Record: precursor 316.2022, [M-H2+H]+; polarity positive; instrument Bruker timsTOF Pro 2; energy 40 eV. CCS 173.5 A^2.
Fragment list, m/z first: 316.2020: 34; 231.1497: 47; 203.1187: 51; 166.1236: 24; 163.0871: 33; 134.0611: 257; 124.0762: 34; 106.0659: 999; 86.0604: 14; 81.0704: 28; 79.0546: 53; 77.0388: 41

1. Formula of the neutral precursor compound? C18H27N3O2
2. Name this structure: 1-{[2-(2-methylbutanamido)phenyl]methyl}piperidine-3-carboxamide
3. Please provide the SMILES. CCC(C)C(=O)Nc1ccccc1CN1CCCC(C(N)=O)C1
